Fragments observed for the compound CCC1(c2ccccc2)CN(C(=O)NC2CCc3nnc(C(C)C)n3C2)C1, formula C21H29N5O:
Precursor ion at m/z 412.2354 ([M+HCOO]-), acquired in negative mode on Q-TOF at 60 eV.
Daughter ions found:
123.0805 : 70 | 147.0791 : 24 | 148.0880 : 270 | 149.0822 : 22 | 162.1033 : 999 | 205.1093 : 120 | 207.1243 : 77
Collision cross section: 211.8
